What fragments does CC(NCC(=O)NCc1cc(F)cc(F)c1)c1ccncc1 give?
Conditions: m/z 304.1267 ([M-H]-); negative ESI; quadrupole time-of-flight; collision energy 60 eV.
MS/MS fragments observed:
93.0149=100[C6H2F-]  113.0237=25  73.0085=19[C6H-]  128.0381=4[C8H4N2-]  87.0234=4[C7H3-]
Collision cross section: 173.8
